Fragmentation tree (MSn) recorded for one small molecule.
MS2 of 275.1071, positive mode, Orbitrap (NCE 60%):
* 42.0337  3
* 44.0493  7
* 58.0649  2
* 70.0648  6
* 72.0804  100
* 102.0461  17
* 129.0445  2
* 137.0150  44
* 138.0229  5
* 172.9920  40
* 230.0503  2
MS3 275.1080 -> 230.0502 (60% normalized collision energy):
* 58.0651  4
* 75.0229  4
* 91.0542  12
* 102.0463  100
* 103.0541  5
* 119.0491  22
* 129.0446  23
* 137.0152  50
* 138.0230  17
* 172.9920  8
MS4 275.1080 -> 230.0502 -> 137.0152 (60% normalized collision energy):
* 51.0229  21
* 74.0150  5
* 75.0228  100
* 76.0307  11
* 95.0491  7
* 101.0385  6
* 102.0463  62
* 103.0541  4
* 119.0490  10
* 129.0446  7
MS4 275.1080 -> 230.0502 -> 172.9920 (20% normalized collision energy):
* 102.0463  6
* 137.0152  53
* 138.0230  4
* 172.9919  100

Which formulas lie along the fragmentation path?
C13H21Cl2N2+ -(C2H7N)-> C11H14Cl2N+ -(C3H8ClN)-> C8H6Cl+
C13H21Cl2N2+ -(C2H7N)-> C11H14Cl2N+ -(C3H7N)-> C8H7Cl2+
Q: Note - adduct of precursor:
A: [M+H]+
Q: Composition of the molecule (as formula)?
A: C13H20Cl2N2
Q: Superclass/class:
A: Phenethylamines
Q: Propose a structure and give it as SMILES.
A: CN(C)CCN(C)CCc1ccc(Cl)c(Cl)c1
